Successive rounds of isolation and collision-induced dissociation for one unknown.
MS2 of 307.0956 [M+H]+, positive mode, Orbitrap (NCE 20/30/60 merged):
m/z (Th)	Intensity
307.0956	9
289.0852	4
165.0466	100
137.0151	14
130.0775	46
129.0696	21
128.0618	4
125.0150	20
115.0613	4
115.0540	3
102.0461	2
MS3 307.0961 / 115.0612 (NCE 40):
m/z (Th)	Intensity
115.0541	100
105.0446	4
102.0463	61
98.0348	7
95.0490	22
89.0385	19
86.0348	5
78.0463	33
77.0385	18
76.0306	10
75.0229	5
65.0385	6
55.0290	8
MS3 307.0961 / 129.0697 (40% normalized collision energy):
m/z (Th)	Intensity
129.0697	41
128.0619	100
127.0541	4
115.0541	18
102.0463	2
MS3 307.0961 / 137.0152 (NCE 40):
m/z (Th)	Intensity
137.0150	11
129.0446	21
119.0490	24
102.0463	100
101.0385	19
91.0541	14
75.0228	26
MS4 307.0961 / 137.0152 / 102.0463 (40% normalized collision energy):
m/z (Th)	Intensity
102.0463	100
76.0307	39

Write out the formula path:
C14H16ClN4O2+, minus C11H9ClO gives C3H7N4O+
C14H16ClN4O2+, minus C4H7ClN4O2 gives C10H9+
C14H16ClN4O2+, minus C6H10N4O2 gives C8H6Cl+, minus Cl gives C8H6+
Suggest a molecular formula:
C14H15ClN4O2
Report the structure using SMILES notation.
O=C(NCc1n[nH]c(=O)[nH]1)C1(c2cccc(Cl)c2)CCC1
